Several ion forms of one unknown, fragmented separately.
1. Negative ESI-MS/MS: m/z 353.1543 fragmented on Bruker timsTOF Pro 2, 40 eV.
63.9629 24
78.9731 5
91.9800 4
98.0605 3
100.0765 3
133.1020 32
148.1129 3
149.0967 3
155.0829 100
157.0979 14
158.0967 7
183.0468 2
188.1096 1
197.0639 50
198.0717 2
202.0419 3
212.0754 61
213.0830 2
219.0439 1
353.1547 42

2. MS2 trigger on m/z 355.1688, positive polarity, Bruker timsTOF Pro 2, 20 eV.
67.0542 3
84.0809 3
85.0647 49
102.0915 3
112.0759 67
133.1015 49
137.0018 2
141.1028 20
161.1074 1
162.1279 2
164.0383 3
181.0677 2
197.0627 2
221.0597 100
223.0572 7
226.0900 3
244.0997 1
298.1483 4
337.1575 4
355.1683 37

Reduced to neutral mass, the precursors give 354.1616 from 353.1543 as [M-H]-, 354.1615 from 355.1688 as [M+H]+.
Q: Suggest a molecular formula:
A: C17H26N2O4S
Q: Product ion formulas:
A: from the [M+H]+ precursor, 337.1575 C17H25N2O3S+, 141.1028 C7H13N2O+, 133.1015 C10H13+, 112.0759 C6H10NO+, 85.0647 C5H9O+
Q: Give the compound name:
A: N-[(oxolan-2-yl)methyl]-2-(2,3,5,6-tetramethylbenzenesulfonamido)acetamide
Q: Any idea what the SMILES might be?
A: C(NS(=O)(=O)c1c(C)c(C)cc(C)c1C)C(=O)NCC1CCCO1
